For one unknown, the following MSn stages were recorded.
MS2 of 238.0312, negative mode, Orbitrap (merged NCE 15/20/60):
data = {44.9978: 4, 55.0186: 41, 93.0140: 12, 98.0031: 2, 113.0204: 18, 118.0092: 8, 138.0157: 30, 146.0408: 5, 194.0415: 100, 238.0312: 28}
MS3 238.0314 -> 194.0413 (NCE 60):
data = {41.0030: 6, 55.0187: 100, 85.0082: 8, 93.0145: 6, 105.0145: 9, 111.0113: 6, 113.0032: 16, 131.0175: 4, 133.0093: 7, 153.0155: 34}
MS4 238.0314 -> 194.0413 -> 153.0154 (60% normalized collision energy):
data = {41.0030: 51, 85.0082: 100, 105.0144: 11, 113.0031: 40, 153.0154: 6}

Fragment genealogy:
C11H6F2NO3- -(CO2)-> C10H6F2NO- -(C2H3N)-> C8H3F2O-
What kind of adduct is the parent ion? [M-H]-. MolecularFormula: C11H7F2NO3. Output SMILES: c1(F)ccc(-c2nc(CC(=O)O)co2)cc1F.
